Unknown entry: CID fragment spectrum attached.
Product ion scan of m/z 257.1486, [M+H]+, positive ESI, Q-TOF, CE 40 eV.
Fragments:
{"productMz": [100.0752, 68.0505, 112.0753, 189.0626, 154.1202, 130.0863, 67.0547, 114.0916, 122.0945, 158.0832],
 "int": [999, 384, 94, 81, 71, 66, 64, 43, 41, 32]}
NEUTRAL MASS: 256.1423
FRAGMENTS: 154.1202 C9H16NO+; 130.0863 C6H12NO2+; 122.0945 C8H12N+; 114.0916 C6H12NO+; 112.0753 C6H10NO+; 100.0752 C5H10NO+; 68.0505 C4H6N+; 67.0547 C5H7+
FORMULA: C12H20N2O4
RDBE: 4
GROUPS: amide, methoxy, pyrrolidine
SMILES: COC1CC(C(N)=O)N(C(=O)COCC2CC2)C1
